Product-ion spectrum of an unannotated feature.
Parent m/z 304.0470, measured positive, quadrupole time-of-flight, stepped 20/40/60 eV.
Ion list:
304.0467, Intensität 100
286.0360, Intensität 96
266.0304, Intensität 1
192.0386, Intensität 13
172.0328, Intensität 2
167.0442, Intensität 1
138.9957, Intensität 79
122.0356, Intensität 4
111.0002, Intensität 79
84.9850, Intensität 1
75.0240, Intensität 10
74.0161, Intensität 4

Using [M+H]+, the arithmetic 304.0470 - 1.0073 gives 303.0397 Da for M.
Accurate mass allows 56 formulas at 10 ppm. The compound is C12H9ClF3N3O (+3.6 ppm, 8 rings plus double bonds).
Major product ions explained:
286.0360 C12H8ClF3N3+, loss of water (H2O)
138.9957 C7H4ClO+, loss of C5H6F3N3
122.0356 C5H4N3O+, loss of C7H6ClF3
Best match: O=C(Nc1ccn(CC(F)(F)F)n1)c1ccc(Cl)cc1 [C12H9ClF3N3O]
